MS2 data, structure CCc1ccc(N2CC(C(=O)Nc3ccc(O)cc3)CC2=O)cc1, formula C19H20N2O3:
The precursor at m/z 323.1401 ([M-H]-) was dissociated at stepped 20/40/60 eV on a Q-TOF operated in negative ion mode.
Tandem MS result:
323.141 : 100.0 C19H19N2O3-
190.051 : 48.4 C10H8NO3-
134.025 : 26.7 C7H4NO2-
162.056 : 16.5 C9H8NO2-
107.037 : 13.4 C6H5NO-
202.050 : 6.4 C11H8NO3-
108.045 : 4.9 C6H6NO-
160.040 : 4.7 C9H6NO2-
Collision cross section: 187.9
